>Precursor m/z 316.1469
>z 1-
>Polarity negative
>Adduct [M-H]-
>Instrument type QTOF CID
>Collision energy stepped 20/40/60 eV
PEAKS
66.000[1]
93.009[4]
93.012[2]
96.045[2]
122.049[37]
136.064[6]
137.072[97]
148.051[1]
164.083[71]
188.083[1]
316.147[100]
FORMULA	C17H20FN3O2
SMILES	CCc1cc(O)nc(CN2CC(O)CC2c2cccc(F)c2)n1
NAME	6-ethyl-2-{[2-(3-fluorophenyl)-4-hydroxypyrrolidin-1-yl]methyl}pyrimidin-4-ol
